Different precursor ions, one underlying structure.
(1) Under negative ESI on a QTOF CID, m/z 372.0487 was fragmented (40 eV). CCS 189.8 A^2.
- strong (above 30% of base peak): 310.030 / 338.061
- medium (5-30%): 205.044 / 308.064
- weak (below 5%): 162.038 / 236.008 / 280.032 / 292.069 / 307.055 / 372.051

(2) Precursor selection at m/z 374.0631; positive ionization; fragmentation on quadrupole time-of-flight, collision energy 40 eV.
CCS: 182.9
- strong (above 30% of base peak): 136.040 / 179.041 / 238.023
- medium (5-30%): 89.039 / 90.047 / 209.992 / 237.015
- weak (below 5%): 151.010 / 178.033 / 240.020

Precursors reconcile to 373.0560 from 372.0487 as [M-H]-, 373.0558 from 374.0631 as [M+H]+.
{"formula": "C17H15N3O3S2", "fragments": "from the [M+H]+ precursor, 237.015 C10H9N2OS2+, 209.992 C8H6N2OS2+, 136.040 C7H6NO2+, 90.047 C7H6+, 89.039 C7H5+", "name": "5-{[(3-nitrophenyl)methyl]sulfanyl}-8-thia-4,6-diazatricyclo[7.4.0.0,2,7]trideca-1(9),2(7),5-trien-3-one", "smiles": "O=c1[nH]c(SCc2cccc([N+](=O)[O-])c2)nc2sc3c(c12)CCCC3"}
